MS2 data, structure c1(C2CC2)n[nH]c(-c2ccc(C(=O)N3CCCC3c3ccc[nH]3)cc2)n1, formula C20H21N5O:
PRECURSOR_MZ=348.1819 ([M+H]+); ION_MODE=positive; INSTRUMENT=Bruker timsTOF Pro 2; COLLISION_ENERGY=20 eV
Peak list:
120.081;8% [C8H10N+] 212.082;100% [C12H10N3O+] 281.141;5% [C16H17N4O+] 348.182;4% [C20H22N5O+].
CCS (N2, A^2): 195.2
